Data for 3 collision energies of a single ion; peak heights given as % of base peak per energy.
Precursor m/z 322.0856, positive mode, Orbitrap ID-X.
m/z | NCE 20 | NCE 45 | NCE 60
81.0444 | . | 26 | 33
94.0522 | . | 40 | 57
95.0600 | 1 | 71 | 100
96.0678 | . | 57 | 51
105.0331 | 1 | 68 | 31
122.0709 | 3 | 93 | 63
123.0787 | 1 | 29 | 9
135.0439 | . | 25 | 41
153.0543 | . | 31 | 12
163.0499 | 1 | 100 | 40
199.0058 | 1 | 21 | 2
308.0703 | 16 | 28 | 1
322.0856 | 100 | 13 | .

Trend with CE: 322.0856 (C14H16N3O4S+) dominant early, 95.0600 (C5H7N2+) dominant late.
adduct	[M+H]+
fragments	308.0703 C13H14N3O4S+, 199.0058 C8H7O4S+, 135.0439 C8H7O2+, 123.0787 C6H9N3+, 122.0709 C6H8N3+, 105.0331 C7H5O+, 96.0678 C5H8N2+, 95.0600 C5H7N2+
formula	C14H15N3O4S
smiles	COC(=O)c1ccc(S(=O)(=O)N2CCn3nccc3C2)cc1
